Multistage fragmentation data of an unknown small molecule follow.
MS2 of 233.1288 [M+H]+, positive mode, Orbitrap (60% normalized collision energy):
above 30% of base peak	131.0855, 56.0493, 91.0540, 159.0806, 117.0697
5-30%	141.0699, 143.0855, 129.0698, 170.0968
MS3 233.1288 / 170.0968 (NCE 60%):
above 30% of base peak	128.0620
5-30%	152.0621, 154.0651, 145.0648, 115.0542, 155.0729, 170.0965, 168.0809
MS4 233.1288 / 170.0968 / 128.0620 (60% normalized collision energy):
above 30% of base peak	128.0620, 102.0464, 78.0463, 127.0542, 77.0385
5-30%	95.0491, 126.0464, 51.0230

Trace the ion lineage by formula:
C13H17N2O2+, minus CH5NO2 gives C12H12N+, minus C2H4N gives C10H8+
Formula: C13H16N2O2
Name: E1R
Smiles: CC1C(c2ccccc2)CC(=O)N1CC(N)=O
